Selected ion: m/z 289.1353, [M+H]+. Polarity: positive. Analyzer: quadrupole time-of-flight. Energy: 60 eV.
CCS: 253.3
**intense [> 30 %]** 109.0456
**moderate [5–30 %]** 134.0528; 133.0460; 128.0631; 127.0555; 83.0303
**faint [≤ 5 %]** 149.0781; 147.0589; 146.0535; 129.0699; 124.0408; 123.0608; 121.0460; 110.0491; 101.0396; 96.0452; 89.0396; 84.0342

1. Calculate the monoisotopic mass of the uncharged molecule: 288.1274
2. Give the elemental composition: C16H17FN2O2
3. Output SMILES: CCc1nc(C(=O)NC2CC(c3ccccc3F)C2)co1
4. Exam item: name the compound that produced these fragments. 2-ethyl-N-[(1r,3r)-3-(2-fluorophenyl)cyclobutyl]-1,3-oxazole-4-carboxamide
